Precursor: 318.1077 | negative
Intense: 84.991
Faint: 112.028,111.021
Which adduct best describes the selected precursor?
[M-H]-
What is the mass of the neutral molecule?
319.1144
Give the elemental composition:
C13H16F3N3O3
State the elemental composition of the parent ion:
C13H15F3N3O3-
Unsaturation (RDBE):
6
Present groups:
amide; tertiary amine; benzene ring; trifluoromethyl
Enter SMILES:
CN(CC(N)=O)CC(=O)NCc1ccccc1OC(F)(F)F
What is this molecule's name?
2-[(carbamoylmethyl)(methyl)amino]-N-{[2-(trifluoromethoxy)phenyl]methyl}acetamide
MS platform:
Bruker timsTOF Pro 2
Collision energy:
40 eV
Collision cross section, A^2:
170.5
